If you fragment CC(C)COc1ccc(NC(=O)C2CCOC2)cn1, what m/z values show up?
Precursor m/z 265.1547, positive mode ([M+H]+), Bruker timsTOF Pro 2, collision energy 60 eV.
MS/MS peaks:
strong (>30%): 119.024 [C6H3N2O+] 137.035 [C6H5N2O2+] 93.045 [C5H5N2+]
medium (5-30%): 91.029 [C5H3N2+] 111.055 [C5H7N2O+] 105.045 [C6H5N2+] 123.056 [C6H7N2O+] 76.019 [C5H2N+] 78.034 [C5H4N+]
weak (<5%): 66.034 [C4H4N+] 94.029 [C5H4NO+] 83.036 [C4H5NO+]
Ion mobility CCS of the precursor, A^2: 168.4
